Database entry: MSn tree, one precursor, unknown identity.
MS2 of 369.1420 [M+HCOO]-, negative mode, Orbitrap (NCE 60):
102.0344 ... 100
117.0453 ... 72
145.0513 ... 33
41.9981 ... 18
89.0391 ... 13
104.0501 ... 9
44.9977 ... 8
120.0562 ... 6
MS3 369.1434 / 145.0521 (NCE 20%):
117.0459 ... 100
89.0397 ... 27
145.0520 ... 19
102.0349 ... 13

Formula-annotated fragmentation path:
C16H17N8O3-, minus C9H12N4O3 gives C7H5N4-
{"formula": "C15H16N8O", "smiles": "O=C(Cn1nnc(-c2ccccc2)n1)NC1CCc2ncnn2C1", "name": "2-(5-phenyl-2H-1,2,3,4-tetrazol-2-yl)-N-{5H,6H,7H,8H-[1,2,4]triazolo[1,5-a]pyridin-6-yl}acetamide"}
